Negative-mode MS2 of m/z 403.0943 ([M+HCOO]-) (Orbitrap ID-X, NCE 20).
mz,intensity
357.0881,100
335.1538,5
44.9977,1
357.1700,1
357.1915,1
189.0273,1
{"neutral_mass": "358.0963", "candidate_formulas": "C16H17F3N2O2S (-0.5 ppm), C19H19O5P (-2.6 ppm), C19H11FN6O (-4.9 ppm); 63 CHNOPSFCl formulas within 5 ppm", "formula": "C16H17F3N2O2S", "precursor_ion": "C17H18F3N2O4S-", "fragments": "357.0881 C16H16F3N2O2S-", "neutral_losses": "CH2O2 (formic acid from the adduct) to 357.0881", "smiles": "C(CNC(=O)c1ccc(C(F)(F)F)nc1)C(CCO)c1cccs1"}
